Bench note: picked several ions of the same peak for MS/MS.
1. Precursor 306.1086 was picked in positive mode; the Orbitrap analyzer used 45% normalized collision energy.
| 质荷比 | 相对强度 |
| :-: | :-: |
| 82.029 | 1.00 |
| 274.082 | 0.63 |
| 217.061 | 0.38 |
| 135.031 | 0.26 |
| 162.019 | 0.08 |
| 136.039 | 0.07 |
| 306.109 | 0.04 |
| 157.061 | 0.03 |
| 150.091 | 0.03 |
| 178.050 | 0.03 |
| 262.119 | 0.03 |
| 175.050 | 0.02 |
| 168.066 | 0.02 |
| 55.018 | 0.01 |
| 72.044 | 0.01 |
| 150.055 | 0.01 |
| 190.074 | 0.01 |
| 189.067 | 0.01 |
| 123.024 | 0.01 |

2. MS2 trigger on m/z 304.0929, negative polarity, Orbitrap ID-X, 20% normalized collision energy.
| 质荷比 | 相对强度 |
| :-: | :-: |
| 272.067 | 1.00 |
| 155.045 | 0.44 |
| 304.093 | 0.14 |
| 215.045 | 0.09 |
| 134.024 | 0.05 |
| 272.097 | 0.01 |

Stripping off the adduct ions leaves 305.1013 from 306.1086 as [M+H]+; 305.1002 from 304.0929 as [M-H]-.
formula	C14H15N3O5
fragments	from the [M-H]- precursor, 272.067 C13H10N3O4-; 215.045 C11H7N2O3-; 155.045 C6H7N2O3-; 134.024 C7H4NO2-
smiles	c1(NC(=O)OC)cccc(Oc2cc(=O)n(C)c(=O)n2C)c1
